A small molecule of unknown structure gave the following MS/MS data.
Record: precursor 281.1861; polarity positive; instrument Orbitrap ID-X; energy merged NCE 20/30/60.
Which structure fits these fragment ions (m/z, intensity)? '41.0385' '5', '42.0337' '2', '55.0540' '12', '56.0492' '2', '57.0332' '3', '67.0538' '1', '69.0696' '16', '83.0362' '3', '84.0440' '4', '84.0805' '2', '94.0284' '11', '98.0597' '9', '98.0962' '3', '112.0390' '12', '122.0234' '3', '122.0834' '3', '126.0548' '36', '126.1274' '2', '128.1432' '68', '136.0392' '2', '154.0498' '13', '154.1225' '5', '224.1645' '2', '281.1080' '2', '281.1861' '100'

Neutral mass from [M+H]+: 281.1861 - 1.0073 = 280.1788 Da.
There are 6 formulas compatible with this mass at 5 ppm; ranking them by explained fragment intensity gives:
C15H24N2O3 +0.5 ppm, 100%
C8H24N8OS -2.0 ppm, 68%
C9H25N6O2P +4.2 ppm, 64%
C13H26F2N2S +1.2 ppm, 58%
C12H25FN2O4 -3.6 ppm, 54%
A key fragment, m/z 126.0548, matches C6H8NO2+ derived from C15H24N2O3 and has no counterpart in C8H24N8OS.
Top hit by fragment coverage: C15H24N2O3 [+0.5 ppm, RDBE 5]
Fragment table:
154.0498 C7H8NO3+, loss of C8H17N
128.1432 C8H18N+, loss of C7H7NO3
126.0548 C6H8NO2+, loss of C9H17NO
112.0390 C5H6NO2+, loss of C10H19NO
69.0696 C5H9+, loss of C10H16N2O3
For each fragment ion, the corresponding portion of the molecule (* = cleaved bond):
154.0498 *C(=O)CCc1cc(OC)no1
128.1432 *N1CCCC(CC)CC1
126.0548 *CCc1cc(OC)no1
112.0390 *Cc1cc(OC)no1
Spectrum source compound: CCC1CCCN(C(=O)CCc2cc(OC)no2)CC1, C15H24N2O3.
